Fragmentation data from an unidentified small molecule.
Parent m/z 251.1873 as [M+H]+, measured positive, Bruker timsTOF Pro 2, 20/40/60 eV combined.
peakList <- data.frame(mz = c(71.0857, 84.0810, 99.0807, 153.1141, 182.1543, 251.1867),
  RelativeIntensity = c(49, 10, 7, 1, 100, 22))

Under [M+H]+, neutral M equals 251.1873 - 1.0073 = 250.1800 Da.
Tolerance 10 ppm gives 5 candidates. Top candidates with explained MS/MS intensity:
C10H23FN4O2 -1.9 ppm, 40%
C13H22N4O +2.6 ppm, 100%
C11H27N2O2P -4.0 ppm, 40%
Fragment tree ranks C13H22N4O first (+2.6 ppm, RDBE 5).
Formulas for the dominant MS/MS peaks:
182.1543 C11H20NO+, loss of C2H3N3
99.0807 C6H11O+, loss of C7H12N4
84.0810 C5H10N+, loss of C8H13N3O; tetrahydropyridinium (piperidine type)
71.0857 C5H11+, loss of C8H12N4O
Q: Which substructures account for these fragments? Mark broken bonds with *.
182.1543 *C1CCCN(C(=O)C(C)(C)CC)C1
99.0807 *C(=O)C(C)(C)CC
84.0810 *C1CCCN(*)C1
71.0857 *C(C)(C)CC
Note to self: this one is CCC(C)(C)C(=O)N1CCCC(n2cncn2)C1, C13H22N4O.
